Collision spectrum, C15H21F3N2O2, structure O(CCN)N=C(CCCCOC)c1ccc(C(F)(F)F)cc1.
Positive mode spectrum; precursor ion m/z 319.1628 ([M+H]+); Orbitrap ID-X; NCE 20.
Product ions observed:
m/z 71.049, relInt 1000, label C4H7O+; m/z 87.080, relInt 116, label C5H11O+; m/z 200.068, relInt 69, label C10H9F3N+; m/z 226.084, relInt 48, label C12H11F3N+; m/z 45.033, relInt 47, label C2H5O+; m/z 259.118, relInt 42, label C13H16F3NO+; m/z 258.110, relInt 42, label C13H15F3NO+; m/z 228.099, relInt 39, label C12H13F3N+; m/z 62.060, relInt 37, label C2H8NO+; m/z 55.054, relInt 29, label C4H7+; m/z 260.125, relInt 25, label C13H17F3NO+; m/z 319.163, relInt 21, label C15H22F3N2O2+
